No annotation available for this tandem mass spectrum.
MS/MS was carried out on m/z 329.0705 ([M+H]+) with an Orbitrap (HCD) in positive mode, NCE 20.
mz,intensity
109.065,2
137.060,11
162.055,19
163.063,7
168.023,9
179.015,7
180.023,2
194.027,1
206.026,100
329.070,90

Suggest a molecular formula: C15H12N4O3S. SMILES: COc1cccc(OCc2nn3c(-c4ccco4)nnc3s2)c1.
